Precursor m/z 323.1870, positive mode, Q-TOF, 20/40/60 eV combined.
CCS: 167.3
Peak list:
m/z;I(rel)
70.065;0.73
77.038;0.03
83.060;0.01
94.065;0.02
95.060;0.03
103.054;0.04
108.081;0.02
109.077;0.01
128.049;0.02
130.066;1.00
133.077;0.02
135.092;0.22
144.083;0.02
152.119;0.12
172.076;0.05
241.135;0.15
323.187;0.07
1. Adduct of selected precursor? [M+H]+
2. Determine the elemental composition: C19H22N4O
3. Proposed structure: C1CC(c2cnn(C)c2)N(C(=O)CCc2c[nH]c3ccccc23)C1
